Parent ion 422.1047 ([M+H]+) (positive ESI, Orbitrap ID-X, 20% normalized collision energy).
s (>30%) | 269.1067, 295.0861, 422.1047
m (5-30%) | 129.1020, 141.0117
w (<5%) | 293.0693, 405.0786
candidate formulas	C18H20ClN5O3S (-0.3 ppm), C22H17FN3O3P (-4.1 ppm), C12H25Cl2N5O5S (+4.9 ppm); 106 CHNOPSFCl formulas within 5 ppm
formula	C18H20ClN5O3S
groups	amide, urea, benzene ring, piperidine, thiazole, aryl chloride
name	1-[2-(2-{[(4-CHLOROPHENYL)CARBAMOYL]AMINO}-1,3-THIAZOL-4-YL)ACETYL]PIPERIDINE-4-CARBOXAMIDE
smiles	NC(=O)C1CCN(C(=O)Cc2csc(NC(=O)Nc3ccc(Cl)cc3)n2)CC1
